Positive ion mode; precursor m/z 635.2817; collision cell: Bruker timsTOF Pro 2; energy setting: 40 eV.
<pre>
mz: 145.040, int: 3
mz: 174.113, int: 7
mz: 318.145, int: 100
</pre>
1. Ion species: [2M+H]+
2. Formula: C16H19N3O4
3. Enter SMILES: O=C(O)COCC1CCN(C(=O)c2cc3cccnc3[nH]2)CC1
